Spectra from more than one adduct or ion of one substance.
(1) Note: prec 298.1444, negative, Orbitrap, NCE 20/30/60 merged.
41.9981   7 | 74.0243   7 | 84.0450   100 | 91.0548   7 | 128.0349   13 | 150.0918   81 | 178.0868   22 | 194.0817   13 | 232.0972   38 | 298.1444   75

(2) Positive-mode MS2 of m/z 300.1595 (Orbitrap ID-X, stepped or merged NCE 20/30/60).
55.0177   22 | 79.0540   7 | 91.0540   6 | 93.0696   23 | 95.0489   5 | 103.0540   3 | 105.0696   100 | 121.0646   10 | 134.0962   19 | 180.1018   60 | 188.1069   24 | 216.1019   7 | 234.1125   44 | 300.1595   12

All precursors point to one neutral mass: 299.1517 from 298.1444 as [M-H]-, 299.1522 from 300.1595 as [M+H]+.
{"formula": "C18H21NO3", "fragments": "from the [M+H]+ precursor, 234.1125 C13H16NO3+; 188.1069 C12H14NO+; 180.1018 C10H14NO2+; 105.0696 C8H9+; 93.0696 C7H9+", "smiles": "O=C(O)CN(CCc1ccccc1)C(=O)C1CC2C=CC1C2"}
